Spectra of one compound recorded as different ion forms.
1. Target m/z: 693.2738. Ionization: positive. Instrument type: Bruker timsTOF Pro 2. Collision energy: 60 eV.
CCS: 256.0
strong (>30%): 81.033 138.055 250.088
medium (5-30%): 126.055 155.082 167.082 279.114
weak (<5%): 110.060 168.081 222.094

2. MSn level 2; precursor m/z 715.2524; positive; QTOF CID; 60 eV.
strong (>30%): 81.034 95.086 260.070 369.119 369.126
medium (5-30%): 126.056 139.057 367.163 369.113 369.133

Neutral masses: 346.1333 from 693.2738 as [2M+H]+, 346.1316 from 715.2524 as [2M+Na]+.
- Elemental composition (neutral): C18H19FN2O4
- Formula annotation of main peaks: from the [2M+Na]+ precursor, 260.070 C12H12FNNaO3+, 95.086 C7H11+
- Structure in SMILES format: O=C(NCCOc1ccc(F)cc1)C1CC(=O)N(Cc2ccco2)C1
